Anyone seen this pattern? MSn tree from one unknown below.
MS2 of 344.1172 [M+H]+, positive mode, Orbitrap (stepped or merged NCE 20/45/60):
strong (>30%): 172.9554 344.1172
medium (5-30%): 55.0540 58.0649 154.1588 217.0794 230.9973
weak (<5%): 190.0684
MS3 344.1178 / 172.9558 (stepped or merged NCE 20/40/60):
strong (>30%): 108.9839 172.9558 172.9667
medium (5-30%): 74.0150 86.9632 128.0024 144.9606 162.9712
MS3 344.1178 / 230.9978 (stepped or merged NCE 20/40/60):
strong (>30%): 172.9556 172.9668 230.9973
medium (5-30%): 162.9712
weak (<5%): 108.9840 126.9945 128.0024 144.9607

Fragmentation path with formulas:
C17H24Cl2NO2+, minus C10H21NO gives C7H3Cl2O+
C17H24Cl2NO2+, minus C7H15N gives C10H9Cl2O2+
FORMULA	C17H23Cl2NO2
SMILES	CC(CN1C(C)CCCC1C)OC(=O)c1ccc(Cl)cc1Cl
